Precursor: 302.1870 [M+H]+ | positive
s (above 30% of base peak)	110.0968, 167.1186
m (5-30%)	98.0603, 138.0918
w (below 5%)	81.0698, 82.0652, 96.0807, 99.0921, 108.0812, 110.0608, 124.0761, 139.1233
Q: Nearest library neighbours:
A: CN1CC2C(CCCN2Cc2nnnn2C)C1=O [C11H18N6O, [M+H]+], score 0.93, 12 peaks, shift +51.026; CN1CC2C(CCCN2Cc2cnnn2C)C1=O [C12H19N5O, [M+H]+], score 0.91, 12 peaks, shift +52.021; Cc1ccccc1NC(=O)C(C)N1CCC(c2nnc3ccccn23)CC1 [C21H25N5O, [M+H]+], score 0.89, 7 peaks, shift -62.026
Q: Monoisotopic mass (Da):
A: 301.1790
Q: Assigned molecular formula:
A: C17H23N3O2
Q: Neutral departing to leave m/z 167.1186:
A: C8H9NO
Q: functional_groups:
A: amide, lactam, tertiary amine, benzene ring, piperidine
Q: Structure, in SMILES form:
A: CN1CC2C(CCCN2CC(=O)N(C)c2ccccc2)C1=O
Q: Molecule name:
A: 2-[(4aR,7aS)-6-methyl-5-oxo-octahydro-1H-pyrrolo[3,4-b]pyridin-1-yl]-N-methyl-N-phenylacetamide
Q: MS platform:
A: Bruker timsTOF Pro 2
Q: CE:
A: 40 eV
Q: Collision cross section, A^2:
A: 173.5
